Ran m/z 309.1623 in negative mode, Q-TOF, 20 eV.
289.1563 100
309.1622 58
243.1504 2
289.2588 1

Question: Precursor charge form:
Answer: [M-H]-
Question: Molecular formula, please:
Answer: C16H23FN2O3
Question: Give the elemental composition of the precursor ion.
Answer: C16H22FN2O3-
Question: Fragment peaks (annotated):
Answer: 289.1563 C16H21N2O3-
Question: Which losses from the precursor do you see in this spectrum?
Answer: FH (hydrogen fluoride) to 289.1563
Question: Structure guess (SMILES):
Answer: CC(C)Cc1cc(C(=O)N2CCCC(F)(CO)C2)cc(O)n1
